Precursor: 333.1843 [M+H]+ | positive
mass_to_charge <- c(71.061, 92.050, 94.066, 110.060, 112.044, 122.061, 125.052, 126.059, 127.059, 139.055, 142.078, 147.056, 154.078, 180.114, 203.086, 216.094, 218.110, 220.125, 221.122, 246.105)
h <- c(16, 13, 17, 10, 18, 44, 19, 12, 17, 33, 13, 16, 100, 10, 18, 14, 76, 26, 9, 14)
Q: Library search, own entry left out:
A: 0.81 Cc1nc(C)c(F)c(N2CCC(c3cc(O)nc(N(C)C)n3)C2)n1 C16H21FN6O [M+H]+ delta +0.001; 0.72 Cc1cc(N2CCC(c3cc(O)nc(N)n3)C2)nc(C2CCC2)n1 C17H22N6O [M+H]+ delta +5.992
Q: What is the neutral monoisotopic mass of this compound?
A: 332.1761
Q: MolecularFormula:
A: C16H21FN6O
Q: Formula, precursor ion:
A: C16H22FN6O+
Q: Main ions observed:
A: 154.078 C7H9FN3+; 147.056 C8H7N2O+; 142.078 C6H9FN3+; 125.052 C6H6FN2+; 112.044 C5H5FN2+
Q: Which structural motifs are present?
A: pyrrolidine; pyrimidine; aryl fluoride
Q: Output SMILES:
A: CCc1ncnc(N2CCC(c3cc(O)nc(N(C)C)n3)C2)c1F
Q: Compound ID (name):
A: 2-(dimethylamino)-6-[1-(6-ethyl-5-fluoropyrimidin-4-yl)pyrrolidin-3-yl]pyrimidin-4-ol
Q: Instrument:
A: Bruker timsTOF Pro 2
Q: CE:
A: 60 eV
Q: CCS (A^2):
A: 179.1
